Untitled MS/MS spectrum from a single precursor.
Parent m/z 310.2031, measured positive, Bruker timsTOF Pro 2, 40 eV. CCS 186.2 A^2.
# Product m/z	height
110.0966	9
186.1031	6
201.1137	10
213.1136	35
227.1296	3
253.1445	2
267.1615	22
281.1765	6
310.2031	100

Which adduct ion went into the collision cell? [M+H]+
Identify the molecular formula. C18H23N5
2D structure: CCc1cc(N2CCC3(CCNC3)C2)nc(-c2ccncc2)n1
